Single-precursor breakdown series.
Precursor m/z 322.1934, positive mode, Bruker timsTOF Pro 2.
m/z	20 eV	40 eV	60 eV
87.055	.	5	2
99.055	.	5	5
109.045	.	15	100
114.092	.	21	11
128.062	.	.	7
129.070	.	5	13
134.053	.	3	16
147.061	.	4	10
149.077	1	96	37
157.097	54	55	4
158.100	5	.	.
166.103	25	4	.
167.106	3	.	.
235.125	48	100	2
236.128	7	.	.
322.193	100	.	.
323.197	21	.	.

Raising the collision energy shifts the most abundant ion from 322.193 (C17H25FN3O2+) to 109.045 (C7H6F+).
PRECURSOR_TYPE:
[M+H]+
For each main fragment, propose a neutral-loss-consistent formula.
235.125 C13H16FN2O+, 166.103 C10H13FN+, 157.097 C7H13N2O2+, 149.077 C10H10F+, 147.061 C10H8F+, 134.053 C9H7F+, 129.070 C10H9+, 114.092 C6H12NO+
Elemental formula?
C17H24FN3O2
Proper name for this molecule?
2-(3-fluorophenyl)-N-[2-(morpholin-4-yl)ethyl]pyrrolidine-1-carboxamide
SMILES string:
O=C(NCCN1CCOCC1)N1CCCC1c1cccc(F)c1
